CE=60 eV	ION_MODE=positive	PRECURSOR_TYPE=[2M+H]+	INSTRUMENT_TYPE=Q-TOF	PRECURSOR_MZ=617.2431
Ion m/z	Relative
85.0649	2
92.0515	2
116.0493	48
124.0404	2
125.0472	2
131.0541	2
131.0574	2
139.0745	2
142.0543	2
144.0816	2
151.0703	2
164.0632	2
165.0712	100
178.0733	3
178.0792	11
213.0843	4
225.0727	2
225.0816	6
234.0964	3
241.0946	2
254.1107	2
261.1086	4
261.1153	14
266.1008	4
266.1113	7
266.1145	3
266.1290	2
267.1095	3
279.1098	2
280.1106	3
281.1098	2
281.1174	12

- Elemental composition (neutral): C16H13FN6
- Main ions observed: 225.0816 C14H10FN2+; 116.0493 C8H6N+
- Translate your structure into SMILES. Cc1nnnn1-c1cc(NCc2cccc(C#N)c2)ccc1F
